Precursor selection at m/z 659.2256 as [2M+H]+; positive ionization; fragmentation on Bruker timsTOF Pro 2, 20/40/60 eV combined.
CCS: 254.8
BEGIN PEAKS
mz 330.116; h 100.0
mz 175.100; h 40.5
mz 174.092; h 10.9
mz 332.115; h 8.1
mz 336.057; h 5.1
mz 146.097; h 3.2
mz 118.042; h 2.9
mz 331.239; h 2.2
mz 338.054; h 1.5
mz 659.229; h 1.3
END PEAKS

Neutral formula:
C18H19NO3S
Canonical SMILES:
Cc1ccc(S(=O)(=O)Cc2ccc(C(=O)N3CCC3)cc2)cc1
